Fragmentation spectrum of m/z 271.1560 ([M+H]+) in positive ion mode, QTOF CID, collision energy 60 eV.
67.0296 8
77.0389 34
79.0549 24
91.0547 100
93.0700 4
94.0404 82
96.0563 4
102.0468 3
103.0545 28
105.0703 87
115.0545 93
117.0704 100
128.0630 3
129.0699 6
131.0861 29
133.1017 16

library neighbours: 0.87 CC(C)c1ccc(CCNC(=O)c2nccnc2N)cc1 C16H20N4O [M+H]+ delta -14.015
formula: C15H18N4O
diagnostic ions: 91.0547 = benzyl/tropylium, 77.0389 = phenyl
rdbe: 9
smiles: Cc1cc(C)cc(CCNC(=O)c2nccnc2N)c1
